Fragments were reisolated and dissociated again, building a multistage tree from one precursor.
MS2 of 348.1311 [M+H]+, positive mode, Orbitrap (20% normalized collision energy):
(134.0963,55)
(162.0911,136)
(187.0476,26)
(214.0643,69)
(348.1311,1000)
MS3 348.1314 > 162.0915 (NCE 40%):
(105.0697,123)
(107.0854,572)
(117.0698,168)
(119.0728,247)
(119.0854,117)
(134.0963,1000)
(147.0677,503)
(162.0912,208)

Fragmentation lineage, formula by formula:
C18H17F3N3O+ -(C8H5F3N2)-> C10H12NO+
formula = C18H16F3N3O
smiles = Cc1cc(C)cc(NC(=O)Cn2c(C(F)(F)F)nc3ccccc32)c1
name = N-(3,5-dimethylphenyl)-2-[2-(trifluoromethyl)-1H-benzimidazol-1-yl]acetamide
